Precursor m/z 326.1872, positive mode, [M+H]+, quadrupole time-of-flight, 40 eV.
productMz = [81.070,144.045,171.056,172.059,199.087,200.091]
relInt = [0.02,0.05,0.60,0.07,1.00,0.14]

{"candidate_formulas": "C13H29Cl2N5 (-0.2 ppm), C19H23N3O2 (+2.8 ppm), C13H25F2N3O4 (-4.3 ppm), C14H24ClN7 (+5.4 ppm); 27 CHNOPSFCl formulas within 10 ppm", "formula": "C19H23N3O2", "fragments": "199.087 C12H11N2O+; 171.056 C10H7N2O+", "rdbe": "10", "groups": "amide; alcohol; benzene ring; pyrrolidine; pyrazole", "smiles": "C1(C2(O)CCN(C(=O)c3cnn(CC)c3-c3ccccc3)C2)CC1"}
